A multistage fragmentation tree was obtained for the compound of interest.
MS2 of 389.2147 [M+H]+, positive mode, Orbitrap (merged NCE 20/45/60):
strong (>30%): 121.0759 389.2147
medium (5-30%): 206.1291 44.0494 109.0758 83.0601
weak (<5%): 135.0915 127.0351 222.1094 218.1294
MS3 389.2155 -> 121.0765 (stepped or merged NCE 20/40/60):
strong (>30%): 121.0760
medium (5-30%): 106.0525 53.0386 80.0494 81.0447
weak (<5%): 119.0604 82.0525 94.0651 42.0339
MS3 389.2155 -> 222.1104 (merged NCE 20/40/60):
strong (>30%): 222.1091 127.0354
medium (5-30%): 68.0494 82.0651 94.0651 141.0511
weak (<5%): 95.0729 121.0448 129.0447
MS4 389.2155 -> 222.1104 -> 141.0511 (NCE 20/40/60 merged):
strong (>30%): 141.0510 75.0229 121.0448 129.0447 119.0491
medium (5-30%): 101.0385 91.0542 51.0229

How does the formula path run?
C21H27F2N4O+ -(C14H18F2N2O)-> C7H9N2+
C21H27F2N4O+ -(C8H13N3O)-> C13H14F2N+ -(C5H7N)-> C8H7F2+
1. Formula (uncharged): C21H26F2N4O
2. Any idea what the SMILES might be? Cn1ccnc1C1CN(CCCc2c(F)cccc2F)CC1NC(=O)C1CC1
